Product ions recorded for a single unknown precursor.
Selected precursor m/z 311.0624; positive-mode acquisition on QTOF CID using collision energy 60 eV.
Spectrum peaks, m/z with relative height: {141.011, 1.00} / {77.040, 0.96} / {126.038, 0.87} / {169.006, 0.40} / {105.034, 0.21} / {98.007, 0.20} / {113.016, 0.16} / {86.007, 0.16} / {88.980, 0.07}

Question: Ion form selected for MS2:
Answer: [M+H]+
Question: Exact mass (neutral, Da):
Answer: 310.0543
Question: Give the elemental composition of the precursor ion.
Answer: C14H16ClN2O2S+
Question: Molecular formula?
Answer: C14H15ClN2O2S
Question: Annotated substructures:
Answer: amide, phenol, benzene ring, thiazole, aryl chloride
Question: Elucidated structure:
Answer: Cc1cc(O)c(Cl)cc1C(=O)NC(C)(C)c1nccs1
